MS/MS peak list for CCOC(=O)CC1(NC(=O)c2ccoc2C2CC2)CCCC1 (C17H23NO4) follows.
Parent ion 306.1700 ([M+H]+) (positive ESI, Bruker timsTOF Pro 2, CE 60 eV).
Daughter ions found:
77.0398,100 (C6H5+) | 79.0554,53 (C6H7+) | 81.0710,11 (C6H9+) | 95.0137,4 (C5H3O2+) | 107.0503,49 (C7H7O+) | 109.0658,3 (C7H9O+) | 124.0400,4 (C6H6NO2+) | 135.0448,10 (C8H7O2+).
Collision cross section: 173.4
